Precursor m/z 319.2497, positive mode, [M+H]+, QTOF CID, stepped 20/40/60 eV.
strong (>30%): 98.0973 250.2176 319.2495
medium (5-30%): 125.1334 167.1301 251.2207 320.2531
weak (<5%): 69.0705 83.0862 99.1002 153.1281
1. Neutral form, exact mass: 318.2420
2. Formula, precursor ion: C18H31N4O+
3. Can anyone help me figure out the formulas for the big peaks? 250.2176 C16H28NO+; 167.1301 C8H15N4+; 125.1334 C9H17+; 98.0973 C6H12N+; 83.0862 C6H11+
4. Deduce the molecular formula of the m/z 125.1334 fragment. C9H17+
5. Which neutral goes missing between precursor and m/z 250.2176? C2H3N3
6. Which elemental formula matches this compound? C18H30N4O
7. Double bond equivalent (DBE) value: 6
8. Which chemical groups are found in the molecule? amide
9. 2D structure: CC1CC(C(=O)N2CCCC(n3ccnn3)CC2)CC(C)(C)C1
